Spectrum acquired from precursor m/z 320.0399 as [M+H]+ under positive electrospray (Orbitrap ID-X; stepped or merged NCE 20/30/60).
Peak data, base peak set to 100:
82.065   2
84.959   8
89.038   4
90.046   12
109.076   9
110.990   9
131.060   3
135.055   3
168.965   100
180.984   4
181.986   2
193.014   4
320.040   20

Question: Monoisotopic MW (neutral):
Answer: 319.0320
Question: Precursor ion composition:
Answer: C14H15BrN3O+
Question: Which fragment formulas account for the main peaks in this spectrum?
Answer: 168.965 C7H6Br+, 135.055 C7H7N2O+, 109.076 C6H9N2+, 90.046 C7H6+, 89.038 C7H5+
Question: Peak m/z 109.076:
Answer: C6H9N2+
Question: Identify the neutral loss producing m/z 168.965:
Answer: C7H9N3O
Question: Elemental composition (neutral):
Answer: C14H14BrN3O
Question: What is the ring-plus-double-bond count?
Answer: 9
Question: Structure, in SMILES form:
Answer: Cc1ncnc(C(=O)NCc2ccc(Br)cc2)c1C
